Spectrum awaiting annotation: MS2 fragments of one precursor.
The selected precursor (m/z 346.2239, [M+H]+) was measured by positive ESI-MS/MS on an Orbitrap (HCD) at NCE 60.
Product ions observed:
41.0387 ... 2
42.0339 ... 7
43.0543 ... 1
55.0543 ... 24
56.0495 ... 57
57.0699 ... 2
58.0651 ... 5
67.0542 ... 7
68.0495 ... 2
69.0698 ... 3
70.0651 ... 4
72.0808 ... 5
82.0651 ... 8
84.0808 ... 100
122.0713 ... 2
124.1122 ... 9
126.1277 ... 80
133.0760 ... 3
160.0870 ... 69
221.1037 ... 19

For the [M+H]+ case the neutral comes to 346.2239 - 1.0073 = 345.2166 Da.
At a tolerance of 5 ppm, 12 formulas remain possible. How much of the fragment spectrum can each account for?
C18H27N5O2 +0.4 ppm, 100%
C18H35NOS2 +1.8 ppm, 82%
C13H28ClN9 +2.9 ppm, 78%
C18H27N5O2 accounts for m/z 160.0870 as C9H10N3+, something the runner-up C18H35NOS2 cannot do.
Most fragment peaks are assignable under C18H27N5O2, so it is kept (+0.4 ppm, RDBE 8).
MS2 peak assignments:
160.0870 C9H10N3+, loss of C9H18N2O2
126.1277 C8H16N+, loss of C10H12N4O2
84.0808 C5H10N+, loss of C13H18N4O2; tetrahydropyridinium (piperidine type)
56.0495 C3H6N+, loss of C15H22N4O2
55.0543 C4H7+, loss of C14H21N5O2
Hence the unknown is Cc1cc(N2CC3OC(=O)N(C4CCN(C(C)C)CC4)C3C2)ncn1, corresponding to C18H27N5O2.
